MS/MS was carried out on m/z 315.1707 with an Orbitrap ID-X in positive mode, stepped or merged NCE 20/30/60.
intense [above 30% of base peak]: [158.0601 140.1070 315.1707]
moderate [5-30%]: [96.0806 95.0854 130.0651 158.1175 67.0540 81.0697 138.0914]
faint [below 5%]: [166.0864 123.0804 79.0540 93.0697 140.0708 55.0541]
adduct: [M+H]+
formula: C18H22N2O3
smiles: Cc1[nH]c2ccccc2c1C(=O)N1CCCC(CCC(=O)O)C1
